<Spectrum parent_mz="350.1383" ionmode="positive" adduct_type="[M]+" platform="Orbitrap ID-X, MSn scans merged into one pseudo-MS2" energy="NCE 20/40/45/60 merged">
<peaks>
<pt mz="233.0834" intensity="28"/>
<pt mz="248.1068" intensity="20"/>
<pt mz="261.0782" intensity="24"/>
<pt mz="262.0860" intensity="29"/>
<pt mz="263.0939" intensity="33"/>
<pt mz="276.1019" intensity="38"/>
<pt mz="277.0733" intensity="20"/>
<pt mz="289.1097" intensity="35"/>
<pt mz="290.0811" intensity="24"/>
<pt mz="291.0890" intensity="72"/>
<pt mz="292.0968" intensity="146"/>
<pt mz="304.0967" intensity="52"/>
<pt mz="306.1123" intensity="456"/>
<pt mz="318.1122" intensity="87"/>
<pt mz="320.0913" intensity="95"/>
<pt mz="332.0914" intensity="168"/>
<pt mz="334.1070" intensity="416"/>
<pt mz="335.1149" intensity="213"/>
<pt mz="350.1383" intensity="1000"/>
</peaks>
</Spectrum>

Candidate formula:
C21H20NO4+
Name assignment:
13-Methylberberine
Report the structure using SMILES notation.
COc1ccc2c(C)c3[n+](cc2c1OC)CCc1cc2c(cc1-3)OCO2
